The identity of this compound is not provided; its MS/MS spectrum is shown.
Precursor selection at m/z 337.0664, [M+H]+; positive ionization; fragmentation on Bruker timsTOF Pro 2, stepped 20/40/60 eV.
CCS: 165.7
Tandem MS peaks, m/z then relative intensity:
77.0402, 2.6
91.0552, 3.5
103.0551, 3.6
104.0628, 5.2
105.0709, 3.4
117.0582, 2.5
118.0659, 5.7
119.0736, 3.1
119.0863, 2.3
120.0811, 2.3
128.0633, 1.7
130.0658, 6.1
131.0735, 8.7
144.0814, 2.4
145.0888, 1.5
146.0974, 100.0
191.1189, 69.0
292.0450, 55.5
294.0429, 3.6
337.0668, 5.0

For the [M+H]+ case the neutral comes to 337.0664 - 1.0073 = 336.0591 Da.
The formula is C14H17BrN4O (+1.6 ppm, RDBE 8).
Formulas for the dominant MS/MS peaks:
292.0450 C13H15BrN3+, loss of formamide (or NH3 + CO) (CH3NO)
191.1189 C11H15N2O+, loss of C3H3BrN2
146.0974 C10H12N+, loss of C4H6BrN3O
131.0735 C9H9N+, loss of C5H9BrN3O
130.0658 C9H8N+, loss of C5H10BrN3O
118.0659 C8H8N+, loss of C6H10BrN3O
104.0628 C8H8+, loss of C6H10BrN4O
103.0551 C8H7+, loss of C6H11BrN4O
91.0552 C7H7+, loss of C7H11BrN4O; benzyl/tropylium
Our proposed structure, CC(Nc1ccc(CCn2cc(Br)cn2)cc1)C(N)=O, matches the formula C14H17BrN4O.
